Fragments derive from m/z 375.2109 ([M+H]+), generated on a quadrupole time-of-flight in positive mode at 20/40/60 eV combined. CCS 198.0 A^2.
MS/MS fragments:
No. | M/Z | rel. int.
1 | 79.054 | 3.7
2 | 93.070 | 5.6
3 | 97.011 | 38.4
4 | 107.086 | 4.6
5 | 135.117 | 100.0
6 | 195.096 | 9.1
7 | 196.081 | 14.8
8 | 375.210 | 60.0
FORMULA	C21H30N2O2S
RDBE	8
SMILES	CN(Cc1ccsc1)C(=O)CCCNC(=O)C12CC3CC(CC(C3)C1)C2
